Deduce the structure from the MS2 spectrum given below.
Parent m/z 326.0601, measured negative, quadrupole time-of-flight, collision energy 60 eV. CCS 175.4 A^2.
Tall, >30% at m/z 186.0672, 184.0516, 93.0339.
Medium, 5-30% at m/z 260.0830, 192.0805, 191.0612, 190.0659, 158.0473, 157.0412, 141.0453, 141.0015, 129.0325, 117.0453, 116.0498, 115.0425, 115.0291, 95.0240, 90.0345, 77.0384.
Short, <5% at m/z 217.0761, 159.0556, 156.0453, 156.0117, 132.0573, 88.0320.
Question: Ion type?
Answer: [M-H]-
Question: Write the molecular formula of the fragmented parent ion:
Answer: C16H12N3O3S-
Question: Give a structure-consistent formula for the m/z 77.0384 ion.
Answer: C6H5-
Question: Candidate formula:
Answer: C16H13N3O3S
Question: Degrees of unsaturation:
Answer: 12
Question: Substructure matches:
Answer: aniline nitrogen, sulfonamide, benzene ring
Question: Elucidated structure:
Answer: O=c1ccc(-c2cccc(NS(=O)(=O)c3ccccc3)c2)n[nH]1
